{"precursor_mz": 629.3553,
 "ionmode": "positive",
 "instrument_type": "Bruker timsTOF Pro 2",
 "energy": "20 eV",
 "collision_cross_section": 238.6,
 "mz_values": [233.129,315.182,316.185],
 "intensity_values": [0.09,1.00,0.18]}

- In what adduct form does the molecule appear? [2M+H]+
- Neutral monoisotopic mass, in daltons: 314.1743
- Best-fit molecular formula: C17H22N4O2
- Proposed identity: 2-(4-methoxyphenyl)-N-[(3-methyl-1H-pyrazol-4-yl)methyl]pyrrolidine-1-carboxamide
- Enter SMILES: COc1ccc(C2CCCN2C(=O)NCc2c[nH]nc2C)cc1
